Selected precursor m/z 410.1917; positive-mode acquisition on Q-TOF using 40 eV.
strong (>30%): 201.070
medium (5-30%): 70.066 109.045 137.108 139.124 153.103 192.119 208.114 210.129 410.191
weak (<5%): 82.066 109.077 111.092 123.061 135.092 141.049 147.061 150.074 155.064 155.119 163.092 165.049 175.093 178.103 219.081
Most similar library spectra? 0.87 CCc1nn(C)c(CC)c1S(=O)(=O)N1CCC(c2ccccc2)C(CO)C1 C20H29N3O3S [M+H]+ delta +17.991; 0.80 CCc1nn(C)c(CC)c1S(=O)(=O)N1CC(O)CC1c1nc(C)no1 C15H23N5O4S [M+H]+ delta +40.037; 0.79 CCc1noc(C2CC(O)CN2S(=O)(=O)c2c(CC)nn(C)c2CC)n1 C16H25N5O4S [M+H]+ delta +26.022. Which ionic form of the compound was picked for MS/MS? [M+H]+. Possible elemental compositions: C20H28FN3O3S (+2.2 ppm), C13H25F2N9O2S (+5.9 ppm), C16H32Cl2F3N3O (-7.4 ppm), C16H31N3O7S (-9.4 ppm); 104 CHNOPSFCl formulas within 10 ppm. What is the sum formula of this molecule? C20H28FN3O3S. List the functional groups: alcohol, sulfonamide, benzene ring, pyrrolidine, pyrazole, aryl fluoride. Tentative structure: CCc1nn(C)c(CC)c1S(=O)(=O)N1CCC(CO)(Cc2ccc(F)cc2)C1.
